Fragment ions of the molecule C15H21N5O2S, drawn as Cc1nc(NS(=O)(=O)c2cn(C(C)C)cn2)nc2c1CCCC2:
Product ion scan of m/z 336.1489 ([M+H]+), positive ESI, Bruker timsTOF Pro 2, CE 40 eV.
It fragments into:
109.0767 13%
111.0925 15%
130.9917 58%
135.0795 14%
162.1034 25%
163.1112 46%
173.0388 100%
226.0653 13%
